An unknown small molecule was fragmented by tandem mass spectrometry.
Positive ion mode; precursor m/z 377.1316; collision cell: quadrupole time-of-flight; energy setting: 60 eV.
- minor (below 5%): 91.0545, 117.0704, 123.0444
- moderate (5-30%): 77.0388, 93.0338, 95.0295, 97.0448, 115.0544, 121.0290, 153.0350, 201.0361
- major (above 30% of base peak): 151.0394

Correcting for [M+H]+, the parent compound comes out at 377.1316 - 1.0073 = 376.1243 Da.
132 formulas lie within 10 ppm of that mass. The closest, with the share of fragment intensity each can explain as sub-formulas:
C21H22ClFO3 +0.5 ppm, 100%
C16H19F3N2O5 -0.8 ppm, 100%
C19H18F2N2O4 +2.3 ppm, 100%
Equal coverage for C19H18F2N2O4 and C21H22ClFO3 in the MS/MS; the formula we report is C19H18F2N2O4 (+2.3 ppm, RDBE 11).
Observed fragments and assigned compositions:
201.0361 C9H7F2O3+, loss of C10H12N2O
153.0350 C8H6FO2+, loss of C11H13FN2O2
151.0394 C8H7O3+, loss of C11H12F2N2O
115.0544 C9H7+, loss of C10H12F2N2O4
93.0338 C6H5O+, loss of C13H14F2N2O3
91.0545 C7H7+, loss of C12H12F2N2O4; benzyl/tropylium
77.0388 C6H5+, loss of C13H14F2N2O4; phenyl
Substructure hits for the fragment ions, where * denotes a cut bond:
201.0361 *Cc1cc2c(cc1OC(F)F)OCO2
151.0394 *Cc1cc2c(cc1O*)OCO2
115.0544 *CC1Cc2ccccc21
91.0545 *Cc1ccccc1*
The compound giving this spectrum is 3-({bicyclo[4.2.0]octa-1,3,5-trien-7-yl}methyl)-1-{[6-(difluoromethoxy)-1,3-dioxaindan-5-yl]methyl}urea, C19H18F2N2O4, SMILES O=C(NCc1cc2c(cc1OC(F)F)OCO2)NCC1Cc2ccccc21.
